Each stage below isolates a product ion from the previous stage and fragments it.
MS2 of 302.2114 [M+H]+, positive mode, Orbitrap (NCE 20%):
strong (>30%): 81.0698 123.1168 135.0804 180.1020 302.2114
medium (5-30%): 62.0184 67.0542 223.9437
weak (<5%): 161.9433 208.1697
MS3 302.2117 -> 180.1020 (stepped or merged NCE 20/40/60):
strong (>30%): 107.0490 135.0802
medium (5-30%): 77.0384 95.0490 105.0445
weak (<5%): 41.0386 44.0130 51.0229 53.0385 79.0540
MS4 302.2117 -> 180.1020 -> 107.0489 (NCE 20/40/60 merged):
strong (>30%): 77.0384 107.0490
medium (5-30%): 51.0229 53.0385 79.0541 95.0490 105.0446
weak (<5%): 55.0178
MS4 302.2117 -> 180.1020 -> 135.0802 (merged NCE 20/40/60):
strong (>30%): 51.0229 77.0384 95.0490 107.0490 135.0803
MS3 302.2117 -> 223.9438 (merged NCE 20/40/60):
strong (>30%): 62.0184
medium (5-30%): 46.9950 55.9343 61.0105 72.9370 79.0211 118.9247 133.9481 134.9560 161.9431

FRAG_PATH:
C19H28NO2+ -(C9H14)-> C10H14NO2+ -(C3H7NO)-> C7H7O+
C19H28NO2+ -(C9H14)-> C10H14NO2+ -(CH3NO)-> C9H11O+
Formula	C19H27NO2
Smiles	CCC(Oc1ccccc1)C(=O)NC(C)C1CC2CCC1C2
